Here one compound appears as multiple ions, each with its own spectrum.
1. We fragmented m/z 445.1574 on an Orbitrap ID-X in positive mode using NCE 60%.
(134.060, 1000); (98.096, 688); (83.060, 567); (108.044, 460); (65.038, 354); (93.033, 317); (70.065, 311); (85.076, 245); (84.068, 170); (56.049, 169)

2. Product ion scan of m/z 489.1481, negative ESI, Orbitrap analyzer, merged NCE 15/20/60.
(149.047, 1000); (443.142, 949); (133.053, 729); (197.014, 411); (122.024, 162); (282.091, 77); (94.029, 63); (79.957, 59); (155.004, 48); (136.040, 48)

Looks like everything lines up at 444.1501 from 445.1574 as [M+H]+, 444.1499 from 489.1481 as [M+HCOO]- neutral.
1. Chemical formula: C18H28N4O5S2
2. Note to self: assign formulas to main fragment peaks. from the [M+HCOO]- precursor, 443.142 C18H27N4O5S2-; 282.091 C12H16N3O3S-; 79.957 O3S-
3. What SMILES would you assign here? CC(=O)Nc1ccc(S(=O)(=O)N2CCN(S(=O)(=O)N3CCCCCC3)CC2)cc1
